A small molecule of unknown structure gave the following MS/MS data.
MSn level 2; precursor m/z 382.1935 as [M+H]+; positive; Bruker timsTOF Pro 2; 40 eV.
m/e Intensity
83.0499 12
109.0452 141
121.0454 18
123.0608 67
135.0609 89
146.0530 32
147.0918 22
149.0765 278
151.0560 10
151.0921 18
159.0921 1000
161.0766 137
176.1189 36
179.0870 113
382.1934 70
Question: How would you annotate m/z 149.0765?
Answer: C10H10F+
Question: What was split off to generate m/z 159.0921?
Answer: C12H14FNO2
Question: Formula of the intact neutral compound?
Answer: C22H24FN3O2
Question: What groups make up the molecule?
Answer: amide; benzene ring; imidazole; aryl fluoride
Question: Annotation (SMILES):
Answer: O1CCC(C(=O)NCc2nc3cc(C)ccc3n2C)(c2cccc(F)c2)CC1
Question: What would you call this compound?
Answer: N-[(1,5-dimethyl-1H-1,3-benzodiazol-2-yl)methyl]-4-(3-fluorophenyl)oxane-4-carboxamide
